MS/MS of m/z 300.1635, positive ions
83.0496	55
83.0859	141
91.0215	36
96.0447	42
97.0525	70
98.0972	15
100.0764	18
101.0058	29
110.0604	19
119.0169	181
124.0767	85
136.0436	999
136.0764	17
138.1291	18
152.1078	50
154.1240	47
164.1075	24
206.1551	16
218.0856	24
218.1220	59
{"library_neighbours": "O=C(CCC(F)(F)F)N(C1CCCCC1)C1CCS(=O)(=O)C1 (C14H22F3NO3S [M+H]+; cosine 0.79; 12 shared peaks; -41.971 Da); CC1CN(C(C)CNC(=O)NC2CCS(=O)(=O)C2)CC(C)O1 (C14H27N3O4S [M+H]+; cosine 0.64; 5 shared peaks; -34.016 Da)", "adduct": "[M+H]+", "candidate_formulas": "C15H25NO3S (+2.4 ppm), C13H27F2NS2 (+3.1 ppm), C12H24ClF2N3O (-4.6 ppm), C14H28Cl2FN (-6.9 ppm); 19 CHNOPSFCl formulas within 10 ppm", "formula": "C15H25NO3S", "smiles": "C=CCCC(=O)N(C1CCCCC1)C1CCS(=O)(=O)C1", "name": "N-cyclohexyl-N-(1,1-dioxo-1lambda6-thiolan-3-yl)pent-4-enamide", "instrument": "Bruker timsTOF Pro 2", "collision_energy": "40 eV", "ccs": "167.7"}
